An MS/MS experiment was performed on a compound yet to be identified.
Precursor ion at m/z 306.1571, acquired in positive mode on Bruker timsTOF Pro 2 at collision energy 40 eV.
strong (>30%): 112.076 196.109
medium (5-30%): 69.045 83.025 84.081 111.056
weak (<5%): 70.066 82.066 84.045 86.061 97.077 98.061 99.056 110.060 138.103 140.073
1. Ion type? [M+H]+
2. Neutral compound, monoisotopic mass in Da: 305.1488
3. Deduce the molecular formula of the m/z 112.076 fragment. C6H10NO+
4. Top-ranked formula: C14H19N5O3
5. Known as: (2R,6R)-4-[(3-cyclopropyl-1,2,4-oxadiazol-5-yl)methyl]-2-methyl-6-(3-methyl-1,2,4-oxadiazol-5-yl)morpholine
6. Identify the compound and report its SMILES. c1(CN2CC(C)OC(c3nc(C)no3)C2)nc(C2CC2)no1
